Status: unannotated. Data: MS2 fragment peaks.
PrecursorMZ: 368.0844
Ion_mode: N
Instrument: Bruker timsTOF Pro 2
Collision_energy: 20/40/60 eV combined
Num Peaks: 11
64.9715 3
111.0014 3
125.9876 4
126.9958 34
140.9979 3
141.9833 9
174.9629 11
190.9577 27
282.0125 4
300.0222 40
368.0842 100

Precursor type [M-H]-; M(neutral) = 368.0844 + 1.0073 = 369.0917 Da.
formula_candidates=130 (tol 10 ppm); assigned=C16H20ClN3O3S; error=+0.8 ppm; rdbe=8
Main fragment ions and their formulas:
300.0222 C11H11ClN3O3S-, loss of C5H8
282.0125 C11H9ClN3O2S-, loss of C5H10O
190.9577 C6H4ClO3S-, loss of C10H15N3
174.9629 C6H4ClO2S-, loss of C10H15N3O
126.9958 C6H4ClO-, loss of C10H15N3O2S
111.0014 C6H4Cl-, loss of C10H15N3O3S
64.9715 HO2S-, loss of C16H18ClN3O
Likely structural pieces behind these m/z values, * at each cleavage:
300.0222 *Oc1ccc(Cl)cc1S(=O)(=O)NCc1cncn1C
282.0125 *c1ccc(Cl)cc1S(=O)(=O)NCc1cncn1C
190.9577 *Oc1ccc(Cl)cc1S(*)(=O)=O
174.9629 *c1ccc(Cl)cc1S(*)(=O)=O
The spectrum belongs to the C16H20ClN3O3S compound Cn1cncc1CNS(=O)(=O)c1cc(Cl)ccc1OCCC1CC1.
